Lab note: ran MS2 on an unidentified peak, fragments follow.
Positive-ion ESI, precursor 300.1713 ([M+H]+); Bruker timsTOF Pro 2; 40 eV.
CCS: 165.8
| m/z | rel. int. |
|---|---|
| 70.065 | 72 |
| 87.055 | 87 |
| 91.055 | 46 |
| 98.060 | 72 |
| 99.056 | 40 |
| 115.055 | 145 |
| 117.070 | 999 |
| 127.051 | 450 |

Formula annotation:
C17H21N3O2
Annotated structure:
O=C(CN(C1CC1)C1CCc2ccccc21)N1CCNC1=O
